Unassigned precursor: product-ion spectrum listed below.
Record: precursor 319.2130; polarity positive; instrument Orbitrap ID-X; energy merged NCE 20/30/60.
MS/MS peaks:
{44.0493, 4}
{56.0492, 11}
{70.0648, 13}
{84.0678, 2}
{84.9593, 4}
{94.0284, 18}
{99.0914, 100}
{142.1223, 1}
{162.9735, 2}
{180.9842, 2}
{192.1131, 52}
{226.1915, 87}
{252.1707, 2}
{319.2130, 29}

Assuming [M+H]+, subtracting the adduct gives 319.2130 - 1.0073 = 318.2057 Da for the neutral.
Candidates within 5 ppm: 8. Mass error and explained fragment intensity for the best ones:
C17H26N4O2 +0.5 ppm, 97%
C14H27FN4O3 -3.1 ppm, 73%
C12H27ClN8 +3.2 ppm, 62%
Fragment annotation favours C17H26N4O2, with a +0.5 ppm error and RDBE of 7.
Taking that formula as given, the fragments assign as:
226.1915 C12H24N3O+, loss of C5H3NO
192.1131 C10H14N3O+, loss of C7H13NO
99.0914 C5H11N2+, loss of C12H16N2O2
94.0284 C5H4NO+, loss of C12H23N3O
70.0648 C4H8N+, loss of C13H19N3O2
56.0492 C3H6N+, loss of C14H21N3O2
44.0493 C2H6N+, loss of C15H21N3O2
Formula C17H26N4O2 - structure CC1CCCCN1C(=O)CN1CCN(C(=O)c2ccc[nH]2)CC1.
